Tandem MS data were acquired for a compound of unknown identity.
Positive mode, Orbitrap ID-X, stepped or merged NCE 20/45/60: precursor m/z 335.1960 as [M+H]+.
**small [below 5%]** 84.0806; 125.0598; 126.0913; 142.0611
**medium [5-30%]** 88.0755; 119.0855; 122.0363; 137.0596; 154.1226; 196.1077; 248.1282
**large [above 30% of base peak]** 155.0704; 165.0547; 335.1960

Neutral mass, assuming [M+H]+: 335.1960 - 1.0073 = 334.1887 Da.
Even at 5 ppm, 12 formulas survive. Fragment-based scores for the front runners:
C16H28F2N2OS -0.9 ppm, 86%
C13H27ClN6O2 +1.0 ppm, 68%
C12H27N6O3P +1.5 ppm, 52%
C18H26N2O4 -1.6 ppm, 95%
C9H25F3N8S +3.7 ppm, 75%
The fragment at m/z 122.0363 argues against C16H28F2N2OS, since only C18H26N2O4 gives a fit, namely C7H6O2+.
Top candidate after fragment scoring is C18H26N2O4 at -1.6 ppm with RDBE 7.
Explained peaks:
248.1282 C14H18NO3+, loss of morpholine (C4H9NO)
165.0547 C9H9O3+, loss of C9H18N2O
154.1226 C9H16NO+, loss of C9H11NO3
137.0596 C8H9O2+, loss of C10H18N2O2
122.0363 C7H6O2+, loss of C11H21N2O2
119.0855 C9H11+, loss of C9H16N2O4
88.0755 C4H10NO+, loss of C14H17NO3
Annotated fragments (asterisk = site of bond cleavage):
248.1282 *C1(CNC(=O)c2cc(OC)cc(OC)c2)CCC1
165.0547 *C(=O)c1cc(OC)cc(OC)c1
154.1226 *CC1(N2CCOCC2)CCC1
137.0596 *c1cc(OC)cc(OC)c1
Pretty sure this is c1c(OC)cc(OC)cc1C(=O)NCC1(N2CCOCC2)CCC1 - formula checks out as C18H26N2O4.
